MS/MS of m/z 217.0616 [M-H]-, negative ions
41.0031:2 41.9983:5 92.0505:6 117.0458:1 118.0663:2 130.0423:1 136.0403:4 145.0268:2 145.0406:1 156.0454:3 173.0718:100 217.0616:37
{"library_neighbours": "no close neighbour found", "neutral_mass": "218.0691", "formula": "C11H10N2O3", "neutral_losses": "CO2 (carbon dioxide) to 173.0718", "groups": "carboxylic acid, lactam, benzene ring", "name": "4-(3-Methyl-5-oxo-4,5-dihydro-1H-pyrazol-1-yl)benzoic acid", "smiles": "CC1=NN(c2ccc(C(=O)O)cc2)C(=O)C1", "instrument": "Orbitrap ID-X", "collision_energy": "NCE 30%"}
